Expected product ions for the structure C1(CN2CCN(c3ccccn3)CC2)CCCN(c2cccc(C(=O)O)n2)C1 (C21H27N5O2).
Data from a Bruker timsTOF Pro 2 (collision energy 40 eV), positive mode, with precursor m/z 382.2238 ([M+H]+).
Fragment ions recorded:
382.2245 3 C21H28N5O2+
219.1135 23 C12H15N2O2+
217.0981 2 C12H13N2O2+
216.1495 2 C13H18N3+
178.1347 4 C10H16N3+
176.1214 10 C10H14N3+
175.1242 31 C11H15N2+
173.1085 17 C11H13N2+
165.0665 33 C8H9N2O2+
147.0929 16 C9H11N2+
121.0768 100 C7H9N2+
119.0611 3 C7H7N2+
107.0612 3 C6H7N2+
